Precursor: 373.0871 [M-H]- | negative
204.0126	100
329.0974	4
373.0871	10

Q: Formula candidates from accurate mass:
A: C18H18N2O5S (+2.0 ppm), C12H20F2N2O7S (-4.1 ppm), C13H19ClN6O3S (+4.2 ppm), C18H25Cl2O2P (-6.8 ppm); 147 CHNOPSFCl formulas within 10 ppm
Q: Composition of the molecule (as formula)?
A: C18H18N2O5S
Q: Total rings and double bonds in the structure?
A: 11
Q: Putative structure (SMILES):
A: CC1(C(=O)O)CCN(C(=O)c2cnc(-c3ccc4c(c3)OCO4)s2)CC1
Q: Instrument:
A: Bruker timsTOF Pro 2
Q: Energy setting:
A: 40 eV
Q: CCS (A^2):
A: 210.8
